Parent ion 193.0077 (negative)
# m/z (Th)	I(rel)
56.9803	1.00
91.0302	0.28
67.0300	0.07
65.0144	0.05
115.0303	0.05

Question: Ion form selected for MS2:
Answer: [M-H]-
Question: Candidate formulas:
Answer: C8H6N2O2S (-0.1 ppm), C7H8ClFO3 (+1.9 ppm), C8H3F5 (-2.7 ppm), C6H8FO4P (+2.8 ppm)
Question: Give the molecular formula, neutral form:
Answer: C8H6N2O2S
Question: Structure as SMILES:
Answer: c1cc(-c2ccc(C(=O)O)s2)[nH]n1
Question: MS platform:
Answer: Orbitrap ID-X
Question: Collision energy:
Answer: NCE 60%
